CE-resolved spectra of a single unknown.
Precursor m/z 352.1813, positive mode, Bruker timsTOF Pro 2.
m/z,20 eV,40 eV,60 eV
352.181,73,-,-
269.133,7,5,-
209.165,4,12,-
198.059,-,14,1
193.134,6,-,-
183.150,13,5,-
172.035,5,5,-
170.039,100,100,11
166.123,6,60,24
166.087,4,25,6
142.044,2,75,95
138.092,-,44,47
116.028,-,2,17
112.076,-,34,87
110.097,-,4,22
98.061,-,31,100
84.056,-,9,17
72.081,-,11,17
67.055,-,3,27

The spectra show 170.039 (C6H8N3OS+) as the strongest signal at low energy, with 98.061 (C5H8NO+) taking its place at high energy.
Q: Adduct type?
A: [M+H]+
Q: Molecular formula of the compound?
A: C16H25N5O2S
Q: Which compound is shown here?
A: 2-[(4-methyl-4H-1,2,4-triazol-3-yl)sulfanyl]-N-[(1S,3R)-3-(pyrrolidine-1-carbonyl)cyclopentyl]propanamide
Q: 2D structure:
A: CC(Sc1nncn1C)C(=O)NC1CCC(C(=O)N2CCCC2)C1
